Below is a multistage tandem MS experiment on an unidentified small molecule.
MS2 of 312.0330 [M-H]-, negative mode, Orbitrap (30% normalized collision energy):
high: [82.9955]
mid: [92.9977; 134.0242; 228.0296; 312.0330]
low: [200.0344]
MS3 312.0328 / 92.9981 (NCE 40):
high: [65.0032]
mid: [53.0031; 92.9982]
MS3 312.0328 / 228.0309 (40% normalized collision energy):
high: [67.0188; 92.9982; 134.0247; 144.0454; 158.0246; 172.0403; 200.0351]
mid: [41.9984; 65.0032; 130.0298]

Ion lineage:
C16H10NO4S-, minus C11H9NO2S gives C5HO2-
C16H10NO4S-, minus C4H4S gives C12H6NO4-
1. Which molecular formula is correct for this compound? C16H11NO4S
2. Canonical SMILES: O=C(Oc1cccc(NC(=O)c2cccs2)c1)c1ccco1
